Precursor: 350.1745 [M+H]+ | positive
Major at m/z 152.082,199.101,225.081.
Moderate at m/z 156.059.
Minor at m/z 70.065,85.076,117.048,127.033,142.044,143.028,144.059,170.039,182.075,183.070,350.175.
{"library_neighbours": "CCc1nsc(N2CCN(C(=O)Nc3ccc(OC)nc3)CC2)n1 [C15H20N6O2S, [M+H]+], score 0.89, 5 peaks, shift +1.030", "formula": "C15H23N7OS", "fragments": "225.081 C9H13N4OS+; 199.101 C8H15N4S+; 152.082 C7H10N3O+", "smiles": "CCc1nsc(N2CCN(C(=O)Nc3cn(C)nc3CC)CC2)n1", "instrument": "Orbitrap ID-X", "collision_energy": "30% (normalized)"}
